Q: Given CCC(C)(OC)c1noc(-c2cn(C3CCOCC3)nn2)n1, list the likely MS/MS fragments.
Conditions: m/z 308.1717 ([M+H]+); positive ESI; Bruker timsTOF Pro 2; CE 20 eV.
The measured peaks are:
85.066	36
87.081	754
97.077	75
139.086	26
164.083	194
180.077	291
192.088	57
198.090	38
248.141	34
276.146	999
Ion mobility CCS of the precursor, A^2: 254.3
